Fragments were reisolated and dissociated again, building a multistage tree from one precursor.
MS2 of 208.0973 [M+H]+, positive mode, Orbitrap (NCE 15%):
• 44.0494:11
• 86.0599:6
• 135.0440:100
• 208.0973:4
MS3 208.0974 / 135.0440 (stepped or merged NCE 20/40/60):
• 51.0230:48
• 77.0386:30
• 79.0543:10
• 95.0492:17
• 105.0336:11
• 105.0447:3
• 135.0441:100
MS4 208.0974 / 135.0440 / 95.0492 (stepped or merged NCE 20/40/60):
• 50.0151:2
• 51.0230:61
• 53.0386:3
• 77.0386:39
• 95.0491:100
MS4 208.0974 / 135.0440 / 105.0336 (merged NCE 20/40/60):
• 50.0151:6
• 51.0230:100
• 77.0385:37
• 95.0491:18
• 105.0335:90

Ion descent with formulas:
C11H14NO3+, minus C3H7NO gives C8H7O2+, minus C2O gives C6H7O+
C11H14NO3+, minus C3H7NO gives C8H7O2+, minus CH2O gives C7H5O+
FORMULA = C11H13NO3
SMILES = CC(=O)N(C)Cc1ccc2c(c1)OCO2
